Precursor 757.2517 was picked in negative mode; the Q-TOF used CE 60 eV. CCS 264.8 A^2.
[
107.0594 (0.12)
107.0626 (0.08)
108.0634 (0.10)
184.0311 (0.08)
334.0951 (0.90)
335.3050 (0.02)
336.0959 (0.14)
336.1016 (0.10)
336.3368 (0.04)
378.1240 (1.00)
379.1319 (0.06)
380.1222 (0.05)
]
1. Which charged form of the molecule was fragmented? [2M-H]-
2. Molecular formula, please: C18H22ClN3O4
3. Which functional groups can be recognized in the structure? amide; methoxy; benzene ring; pyrazole; aryl chloride
4. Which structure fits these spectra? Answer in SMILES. COc1cc(CNC(=O)c2n[nH]c3c2CC(C)OC3C)cc(Cl)c1OC
